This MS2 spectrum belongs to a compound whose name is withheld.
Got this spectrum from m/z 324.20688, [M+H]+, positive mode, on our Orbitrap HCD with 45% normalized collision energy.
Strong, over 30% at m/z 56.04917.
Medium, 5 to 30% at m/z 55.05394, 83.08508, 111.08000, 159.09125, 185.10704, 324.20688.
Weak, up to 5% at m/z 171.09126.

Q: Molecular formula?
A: C20H25N3O
Q: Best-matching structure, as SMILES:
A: O=C(CC1CCCC1)N1CC(n2c(C3CC3)nc3ccccc32)C1
